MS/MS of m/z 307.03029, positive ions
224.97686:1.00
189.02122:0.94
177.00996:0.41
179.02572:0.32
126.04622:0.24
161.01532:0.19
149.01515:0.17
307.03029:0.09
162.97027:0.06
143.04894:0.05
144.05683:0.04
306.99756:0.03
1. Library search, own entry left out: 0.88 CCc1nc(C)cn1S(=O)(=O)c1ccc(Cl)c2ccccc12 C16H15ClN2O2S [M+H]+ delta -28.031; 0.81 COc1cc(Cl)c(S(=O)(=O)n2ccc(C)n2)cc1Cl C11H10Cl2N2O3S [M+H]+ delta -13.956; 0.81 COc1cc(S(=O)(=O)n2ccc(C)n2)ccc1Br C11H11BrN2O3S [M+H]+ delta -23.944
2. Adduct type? [M+H]+
3. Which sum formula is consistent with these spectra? C14H11ClN2O2S
4. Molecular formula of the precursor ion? C14H12ClN2O2S+
5. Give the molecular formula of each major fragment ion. 224.97686 C10H6ClO2S+, 161.01532 C10H6Cl+, 126.04622 C10H6+
6. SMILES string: Cc1ccn(S(=O)(=O)c2ccc(Cl)c3ccccc23)n1
7. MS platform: Orbitrap ID-X
8. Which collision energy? NCE 15/20/30/60 merged
